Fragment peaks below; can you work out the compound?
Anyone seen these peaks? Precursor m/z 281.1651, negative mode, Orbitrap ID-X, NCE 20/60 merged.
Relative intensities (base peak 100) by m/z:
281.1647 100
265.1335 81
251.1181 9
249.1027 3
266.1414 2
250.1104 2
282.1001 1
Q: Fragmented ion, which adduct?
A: [M-H]-
Q: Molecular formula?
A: C18H22N2O
Q: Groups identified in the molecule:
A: phenol, nitrile, benzene ring
Q: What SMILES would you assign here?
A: CC(C)(C)c1cc(C=C(C#N)C#N)cc(C(C)(C)C)c1O
Q: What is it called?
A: Malonoben
